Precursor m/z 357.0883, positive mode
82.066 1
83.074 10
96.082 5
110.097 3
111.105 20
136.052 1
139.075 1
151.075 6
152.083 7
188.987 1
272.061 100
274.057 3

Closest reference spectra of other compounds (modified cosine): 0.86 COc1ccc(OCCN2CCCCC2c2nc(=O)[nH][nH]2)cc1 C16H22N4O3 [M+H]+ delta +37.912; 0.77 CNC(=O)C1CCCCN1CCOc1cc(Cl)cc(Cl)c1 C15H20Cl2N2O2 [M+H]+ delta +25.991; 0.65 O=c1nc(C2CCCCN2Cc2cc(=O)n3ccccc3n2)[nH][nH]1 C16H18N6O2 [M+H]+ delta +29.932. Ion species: [M+H]+. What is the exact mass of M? 356.0807. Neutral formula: C15H18Cl2N4O2. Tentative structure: O=c1nc(C2CCCCN2CCOc2ccc(Cl)cc2Cl)[nH][nH]1. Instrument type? Bruker timsTOF Pro 2. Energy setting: 40 eV. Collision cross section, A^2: 178.4.
